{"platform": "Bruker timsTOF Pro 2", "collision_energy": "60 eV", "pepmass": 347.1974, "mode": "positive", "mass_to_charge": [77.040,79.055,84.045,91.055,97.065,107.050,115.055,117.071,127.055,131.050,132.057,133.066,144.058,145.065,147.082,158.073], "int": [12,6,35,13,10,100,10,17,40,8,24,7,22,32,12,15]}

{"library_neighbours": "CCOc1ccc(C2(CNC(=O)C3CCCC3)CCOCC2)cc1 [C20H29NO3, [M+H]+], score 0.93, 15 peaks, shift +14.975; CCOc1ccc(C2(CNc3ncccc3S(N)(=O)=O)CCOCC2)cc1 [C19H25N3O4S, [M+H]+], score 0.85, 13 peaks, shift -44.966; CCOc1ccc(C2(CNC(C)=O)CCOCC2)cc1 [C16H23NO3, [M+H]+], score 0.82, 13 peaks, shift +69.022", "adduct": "[M+H]+", "neutral_mass": "346.1893", "formula": "C19H26N2O4", "smiles": "CCOc1ccc(C2(CNC(=O)C3CCC(=O)N3)CCOCC2)cc1"}
